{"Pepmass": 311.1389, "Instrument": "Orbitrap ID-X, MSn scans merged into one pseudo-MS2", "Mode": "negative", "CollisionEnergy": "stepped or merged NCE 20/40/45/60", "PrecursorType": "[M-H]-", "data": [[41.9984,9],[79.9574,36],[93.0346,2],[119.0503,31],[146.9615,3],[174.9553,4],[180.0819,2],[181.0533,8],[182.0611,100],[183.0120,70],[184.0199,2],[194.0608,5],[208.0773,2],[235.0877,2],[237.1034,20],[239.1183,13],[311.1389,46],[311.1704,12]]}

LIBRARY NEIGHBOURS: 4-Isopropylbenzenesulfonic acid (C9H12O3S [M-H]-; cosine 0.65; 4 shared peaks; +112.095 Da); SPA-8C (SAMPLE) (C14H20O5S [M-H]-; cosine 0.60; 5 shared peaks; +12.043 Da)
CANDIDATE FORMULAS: C16H22F2N2S (-3.2 ppm), C11H25N2O6P (+3.7 ppm), C18H20N2O3 (-3.9 ppm), C16H19F3N2O (+3.9 ppm), C10H22ClFN6O2 (-4.8 ppm); 19 CHNOPSFCl formulas within 5 ppm
FORMULA: C18H20N2O3
PRECURSOR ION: C18H19N2O3-
SMILES: O=C(O)CCN1CCN(C(=O)c2cccc3ccccc23)CC1
